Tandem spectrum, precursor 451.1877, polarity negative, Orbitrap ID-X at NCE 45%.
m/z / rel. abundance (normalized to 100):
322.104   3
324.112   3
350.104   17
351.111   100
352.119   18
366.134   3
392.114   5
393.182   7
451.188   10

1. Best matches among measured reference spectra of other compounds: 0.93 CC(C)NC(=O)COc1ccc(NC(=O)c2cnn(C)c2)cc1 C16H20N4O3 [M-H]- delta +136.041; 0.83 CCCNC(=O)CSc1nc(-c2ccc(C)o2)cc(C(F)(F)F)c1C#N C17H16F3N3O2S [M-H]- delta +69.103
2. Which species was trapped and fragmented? [M-H]-
3. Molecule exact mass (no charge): 452.1961
4. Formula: C26H24N6O2
5. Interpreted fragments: 393.182 C24H21N6-, 392.114 C23H14N5O2-, 352.119 C21H14N5O-, 350.104 C21H12N5O-
6. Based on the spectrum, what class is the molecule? Benzodiazines
7. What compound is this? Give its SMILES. CC(C)NC(=O)COc1cccc(-c2nc(Nc3ccc4[nH]ncc4c3)c3ccccc3n2)c1
